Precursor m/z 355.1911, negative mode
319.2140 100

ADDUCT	[M+Cl]-
FORMULA	C17H28N4O2
FRAGMENTS	319.2140 C17H27N4O2-
GROUPS	amide
SMILES	O=C(Cc1nc(C2CCOCC2)n[nH]1)NCCCC1CCCC1
INSTRUMENT	Orbitrap ID-X
COLLISION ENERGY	NCE 20%
